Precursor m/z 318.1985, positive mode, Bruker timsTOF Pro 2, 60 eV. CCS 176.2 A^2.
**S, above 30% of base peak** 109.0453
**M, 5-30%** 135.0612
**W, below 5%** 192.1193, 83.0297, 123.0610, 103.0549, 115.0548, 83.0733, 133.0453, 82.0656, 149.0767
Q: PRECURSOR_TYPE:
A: [M+H]+
Q: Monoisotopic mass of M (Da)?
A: 317.1903
Q: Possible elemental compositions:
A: C16H29FNO2P (-2.4 ppm), C18H24FN3O (+2.8 ppm), C17H29ClFNO (-3.0 ppm); 16 CHNOPSFCl formulas within 10 ppm
Q: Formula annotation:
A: C18H24FN3O
Q: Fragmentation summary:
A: 192.1193 C12H15FN+; 135.0612 C9H8F+; 123.0610 C8H8F+; 109.0453 C7H6F+
Q: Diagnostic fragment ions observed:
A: 109.0453 = fluorobenzyl
Q: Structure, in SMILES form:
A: CC(C)(C)c1nnc(CN2CCCC2Cc2ccc(F)cc2)o1
Q: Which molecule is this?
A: 2-tert-butyl-5-({2-[(4-fluorophenyl)methyl]pyrrolidin-1-yl}methyl)-1,3,4-oxadiazole
